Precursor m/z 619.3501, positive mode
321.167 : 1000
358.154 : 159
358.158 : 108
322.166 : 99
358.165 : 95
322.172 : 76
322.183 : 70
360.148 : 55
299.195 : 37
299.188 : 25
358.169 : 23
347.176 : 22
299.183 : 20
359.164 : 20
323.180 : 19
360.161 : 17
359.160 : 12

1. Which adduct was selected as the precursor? [2M+Na]+
2. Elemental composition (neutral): C17H22N4O
3. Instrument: Bruker timsTOF Pro 2
4. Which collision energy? 40 eV
5. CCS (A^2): 255.2
